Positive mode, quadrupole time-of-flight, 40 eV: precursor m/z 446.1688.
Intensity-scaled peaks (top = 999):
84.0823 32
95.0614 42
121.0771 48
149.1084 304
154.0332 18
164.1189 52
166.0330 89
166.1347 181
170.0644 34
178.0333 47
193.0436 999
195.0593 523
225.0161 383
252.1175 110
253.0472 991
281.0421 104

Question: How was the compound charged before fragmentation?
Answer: [M+H]+
Question: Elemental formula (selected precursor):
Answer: C21H28N5O2S2+
Question: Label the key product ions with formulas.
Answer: 253.0472 C11H13N2OS2+, 225.0161 C9H9N2OS2+, 195.0593 C9H11N2OS+, 193.0436 C9H9N2OS+, 149.1084 C9H13N2+
Question: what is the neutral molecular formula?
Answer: C21H27N5O2S2
Question: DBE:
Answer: 11
Question: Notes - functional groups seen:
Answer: amide, thioether, piperidine, thiophene, pyrazole, pyrimidine
Question: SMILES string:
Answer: n1cc(C2CCCCN2C(=O)C(C)SCc2nc3sc(C)c(C)c3c(=O)[nH]2)cn1C
